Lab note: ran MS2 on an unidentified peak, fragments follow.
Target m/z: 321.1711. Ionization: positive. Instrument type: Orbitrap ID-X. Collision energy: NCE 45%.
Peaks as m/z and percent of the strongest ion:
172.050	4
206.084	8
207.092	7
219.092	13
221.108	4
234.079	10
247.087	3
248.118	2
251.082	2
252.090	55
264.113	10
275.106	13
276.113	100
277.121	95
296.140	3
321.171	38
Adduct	[M+H]+
Neutral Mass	320.1637
Precursor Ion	C19H21N4O+
Fragments	277.121 C17H15N3O+; 276.113 C17H14N3O+; 275.106 C17H13N3O+; 234.079 C15H10N2O+; 219.092 C15H11N2+
Neutral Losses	C2H7N (dimethylamine or ethylamine) to 276.113
Formula	C19H20N4O
Rdbe	12
Class	Phenylbenzimidazoles
Groups	lactam; tertiary amine; benzene ring; imidazole
Smiles	CN(C)Cc1ccc(-c2nc3cccc4c3n2CCNC4=O)cc1
